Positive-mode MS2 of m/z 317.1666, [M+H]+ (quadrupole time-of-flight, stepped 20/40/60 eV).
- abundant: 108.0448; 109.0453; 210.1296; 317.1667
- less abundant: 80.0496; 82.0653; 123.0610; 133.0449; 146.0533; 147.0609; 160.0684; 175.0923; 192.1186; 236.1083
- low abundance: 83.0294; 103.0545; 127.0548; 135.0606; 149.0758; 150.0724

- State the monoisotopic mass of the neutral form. 316.1587
- For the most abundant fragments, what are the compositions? 210.1296 C12H17FNO+, 192.1186 C12H15FN+, 147.0609 C10H8F+, 109.0453 C7H6F+, 108.0448 C6H6NO+
- Neutral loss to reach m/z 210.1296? C6H5NO
- Molecular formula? C18H21FN2O2
- Can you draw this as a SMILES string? C1CN(C(=O)c2[nH]ccc2C)CC1(CO)Cc1ccc(F)cc1
- Compound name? {3-[(4-fluorophenyl)methyl]-1-(3-methyl-1H-pyrrole-2-carbonyl)pyrrolidin-3-yl}methanol
